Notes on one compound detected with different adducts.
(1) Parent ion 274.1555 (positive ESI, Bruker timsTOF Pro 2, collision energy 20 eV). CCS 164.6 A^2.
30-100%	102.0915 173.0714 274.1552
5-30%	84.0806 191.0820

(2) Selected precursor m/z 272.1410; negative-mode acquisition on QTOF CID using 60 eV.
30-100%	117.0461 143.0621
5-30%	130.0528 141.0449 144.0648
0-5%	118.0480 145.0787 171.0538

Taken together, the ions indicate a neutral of 273.1482 from 274.1555 as [M+H]+, 273.1483 from 272.1410 as [M-H]-.
formula: C15H19N3O2
fragments: from the [M-H]- precursor, 143.0621 C9H7N2-; 130.0528 C8H6N2-; 117.0461 C7H5N2-
smiles: O=C(CCc1nc2ccccc2[nH]1)N1CCCC(O)C1
